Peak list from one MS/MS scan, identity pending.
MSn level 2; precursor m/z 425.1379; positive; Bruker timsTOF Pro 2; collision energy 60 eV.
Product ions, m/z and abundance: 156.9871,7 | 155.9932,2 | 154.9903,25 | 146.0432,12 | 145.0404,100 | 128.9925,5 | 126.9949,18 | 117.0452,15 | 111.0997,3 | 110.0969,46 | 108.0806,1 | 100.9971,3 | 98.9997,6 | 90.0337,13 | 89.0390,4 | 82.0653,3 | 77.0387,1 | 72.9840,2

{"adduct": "[M+H]+", "formula": "C22H21ClN4O3", "rdbe": "14", "smiles": "O=C(c1cc(O)cc(Cl)c1)N1CCC2C1CCCN2C(=O)c1n[nH]c2ccccc12"}
